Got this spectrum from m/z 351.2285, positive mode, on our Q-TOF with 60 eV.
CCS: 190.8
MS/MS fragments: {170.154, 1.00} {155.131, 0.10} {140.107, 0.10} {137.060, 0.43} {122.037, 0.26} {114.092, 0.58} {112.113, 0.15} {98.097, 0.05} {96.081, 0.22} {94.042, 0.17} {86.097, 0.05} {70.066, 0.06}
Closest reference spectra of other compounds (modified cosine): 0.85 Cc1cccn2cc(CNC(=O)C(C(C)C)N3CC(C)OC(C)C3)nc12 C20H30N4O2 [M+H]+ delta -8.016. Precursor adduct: [M+H]+. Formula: C19H30N2O4. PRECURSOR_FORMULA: C19H31N2O4+. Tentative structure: COc1ccc(CNC(=O)C(C(C)C)N2CC(C)OC(C)C2)cc1O. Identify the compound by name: 2-(2,6-dimethylmorpholin-4-yl)-N-[(3-hydroxy-4-methoxyphenyl)methyl]-3-methylbutanamide.
